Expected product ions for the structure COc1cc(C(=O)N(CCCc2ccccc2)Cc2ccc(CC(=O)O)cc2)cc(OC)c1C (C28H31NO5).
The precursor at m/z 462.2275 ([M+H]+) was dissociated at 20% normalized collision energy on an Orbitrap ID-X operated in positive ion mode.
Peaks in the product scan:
abundant, >30%: 149.060 179.071 314.176 462.228
less abundant, 5-30%: 281.118 326.176
low abundance, <5%: 107.049 153.091 165.091 416.222
